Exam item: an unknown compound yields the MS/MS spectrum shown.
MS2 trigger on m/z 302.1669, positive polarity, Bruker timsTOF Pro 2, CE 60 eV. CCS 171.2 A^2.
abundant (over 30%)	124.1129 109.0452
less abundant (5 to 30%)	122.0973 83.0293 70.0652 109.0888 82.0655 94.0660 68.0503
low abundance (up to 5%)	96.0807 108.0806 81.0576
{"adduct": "[M+H]+", "neutral_mass": "301.1590", "precursor_ion": "C17H21FN3O+", "fragments": "124.1129 C8H14N+, 109.0888 C7H11N+, 109.0452 C7H6F+, 82.0655 C5H8N+, 70.0652 C4H8N+", "diagnostic_ions": "109.0452 = fluorobenzyl; 70.0652 = pyrrolinium (proline/pyrrolidine immonium)", "formula": "C17H20FN3O", "rdbe": "9", "groups": "tertiary amine, benzene ring, pyrrolidine, aryl fluoride", "smiles": "o1nc(Cc2ccc(F)cc2)nc1C1CCCN1CC(=C)C"}
